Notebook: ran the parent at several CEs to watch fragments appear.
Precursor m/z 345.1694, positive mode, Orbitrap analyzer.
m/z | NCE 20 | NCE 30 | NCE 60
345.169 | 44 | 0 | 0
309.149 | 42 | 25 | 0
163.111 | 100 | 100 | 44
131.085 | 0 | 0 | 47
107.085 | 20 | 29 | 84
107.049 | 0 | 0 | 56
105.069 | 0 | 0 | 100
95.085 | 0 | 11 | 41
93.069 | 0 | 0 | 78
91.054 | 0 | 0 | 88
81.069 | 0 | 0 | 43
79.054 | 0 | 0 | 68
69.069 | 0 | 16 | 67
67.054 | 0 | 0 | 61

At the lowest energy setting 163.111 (C11H15O+) is the base peak; at the highest, 105.069 (C8H9+) is.
Adduct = [M+H-H2O]+
Fragments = 309.149 C20H21O3+; 163.111 C11H15O+; 131.085 C10H11+; 107.085 C8H11+; 107.049 C7H7O+; 105.069 C8H9+; 95.085 C7H11+; 93.069 C7H9+
Formula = C20H26O6
Np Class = Terpenoids; Diterpenoids
Name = Nodosin
Smiles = C=C1C(=O)C23CC1CC(O)C2C12COC(O)C1C(C)(C)CCC2OC3=O
